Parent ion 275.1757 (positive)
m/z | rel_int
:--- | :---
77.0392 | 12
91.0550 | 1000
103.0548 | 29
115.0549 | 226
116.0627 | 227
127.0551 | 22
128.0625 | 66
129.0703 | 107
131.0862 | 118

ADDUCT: [M+H]+
CANDIDATE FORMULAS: C16H22N2O2 (+1.1 ppm), C9H22N8S (-1.4 ppm), C13H23FN2O3 (-3.1 ppm), C14H27O3P (-5.0 ppm), C15H27ClO2 (-5.6 ppm); 9 CHNOPSFCl formulas within 10 ppm
FORMULA: C16H22N2O2
FRAGMENTS: 131.0862 C10H11+; 129.0703 C10H9+; 128.0625 C10H8+; 116.0627 C9H8+; 115.0549 C9H7+; 91.0550 C7H7+
NAME: (2R,3S)-2-methyl-4-(2-methyl-3-phenylprop-2-en-1-yl)morpholine-3-carboxamide
SMILES: CC(=Cc1ccccc1)CN1CCOC(C)C1C(N)=O
INSTRUMENT: Bruker timsTOF Pro 2
COLLISION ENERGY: 60 eV
CCS: 168.0
